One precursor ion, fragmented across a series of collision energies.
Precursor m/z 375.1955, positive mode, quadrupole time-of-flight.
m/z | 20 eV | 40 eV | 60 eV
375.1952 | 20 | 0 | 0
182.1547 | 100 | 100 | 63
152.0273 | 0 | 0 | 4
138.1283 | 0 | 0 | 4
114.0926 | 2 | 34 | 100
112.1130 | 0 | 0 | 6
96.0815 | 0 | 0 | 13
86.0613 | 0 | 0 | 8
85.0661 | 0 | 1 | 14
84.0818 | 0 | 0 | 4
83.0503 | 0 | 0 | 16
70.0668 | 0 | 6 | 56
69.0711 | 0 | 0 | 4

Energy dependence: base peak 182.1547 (C11H20NO+) at low CE -> 114.0926 (C6H12NO+) at high CE.
- Anyone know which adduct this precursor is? [M+H]+
- Chemical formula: C20H27ClN4O
- What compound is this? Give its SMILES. Cn1c(CN(CC2CCCO2)C2CCCC2)nnc1-c1ccc(Cl)cc1
